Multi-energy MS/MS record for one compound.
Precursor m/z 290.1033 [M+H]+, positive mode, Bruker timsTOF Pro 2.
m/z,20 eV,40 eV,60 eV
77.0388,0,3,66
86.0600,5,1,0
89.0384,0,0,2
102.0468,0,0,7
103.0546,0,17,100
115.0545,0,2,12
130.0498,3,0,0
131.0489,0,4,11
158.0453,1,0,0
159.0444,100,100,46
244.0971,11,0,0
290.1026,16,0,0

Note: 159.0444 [C10H7O2+] is the top peak at low CE, replaced by 103.0546 [C8H7+] once the energy is high.
fragments	244.0971 C14H14NO3+; 159.0444 C10H7O2+; 131.0489 C9H7O+; 115.0545 C9H7+; 103.0546 C8H7+; 77.0388 C6H5+
formula	C15H15NO5
smiles	Cc1c(C(=O)N2CCOC(C(=O)O)C2)oc2ccccc12
name	4-(3-methyl-1-benzofuran-2-carbonyl)morpholine-2-carboxylic acid
